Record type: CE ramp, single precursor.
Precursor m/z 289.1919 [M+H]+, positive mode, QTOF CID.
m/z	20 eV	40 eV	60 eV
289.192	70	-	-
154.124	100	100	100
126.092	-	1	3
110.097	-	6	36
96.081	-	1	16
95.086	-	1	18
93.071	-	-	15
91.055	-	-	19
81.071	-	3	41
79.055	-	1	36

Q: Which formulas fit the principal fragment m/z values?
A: 154.124 C9H16NO+; 110.097 C7H12N+; 96.081 C6H10N+; 95.086 C7H11+; 93.071 C7H9+; 91.055 C7H7+; 81.071 C6H9+; 79.055 C6H7+
Q: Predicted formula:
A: C17H24N2O2
Q: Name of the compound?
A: N-(4-methylphenyl)-2-{8-oxa-2-azaspiro[4.5]decan-2-yl}acetamide
Q: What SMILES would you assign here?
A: Cc1ccc(NC(=O)CN2CCC3(CCOCC3)C2)cc1
